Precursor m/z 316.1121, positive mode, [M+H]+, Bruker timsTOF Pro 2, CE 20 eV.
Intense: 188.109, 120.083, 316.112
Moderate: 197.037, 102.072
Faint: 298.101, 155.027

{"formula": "C15H19ClFNO3", "smiles": "O=C(CCCOc1ccccc1Cl)N1CC(F)CC1CO"}
